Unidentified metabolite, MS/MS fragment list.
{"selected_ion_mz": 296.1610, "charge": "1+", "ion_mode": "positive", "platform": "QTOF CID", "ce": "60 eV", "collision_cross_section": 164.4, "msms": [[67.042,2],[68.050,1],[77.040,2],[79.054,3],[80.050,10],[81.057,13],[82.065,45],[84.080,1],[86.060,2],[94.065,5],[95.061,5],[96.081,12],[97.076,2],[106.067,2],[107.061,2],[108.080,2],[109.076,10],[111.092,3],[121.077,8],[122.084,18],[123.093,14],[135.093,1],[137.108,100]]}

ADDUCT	[M+H]+
FORMULA	C14H21N3O4
SMILES	C(=O)(O)C1CN(C(=O)C(C)c2c(C)nn(C)c2C)CCO1
